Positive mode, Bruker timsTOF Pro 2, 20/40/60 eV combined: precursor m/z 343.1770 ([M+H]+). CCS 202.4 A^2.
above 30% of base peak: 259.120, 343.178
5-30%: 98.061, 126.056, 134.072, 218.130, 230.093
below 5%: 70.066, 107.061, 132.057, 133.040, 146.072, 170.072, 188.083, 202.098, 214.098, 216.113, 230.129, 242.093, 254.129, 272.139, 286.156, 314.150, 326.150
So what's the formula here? C18H22N4O3
What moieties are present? amide; lactam; benzene ring
What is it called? N-[4-(5-tert-butyl-1,2,4-oxadiazol-3-yl)phenyl]-6-oxopiperidine-3-carboxamide
Compound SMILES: O=C1CCC(C(=O)Nc2ccc(-c3noc(C(C)(C)C)n3)cc2)CN1
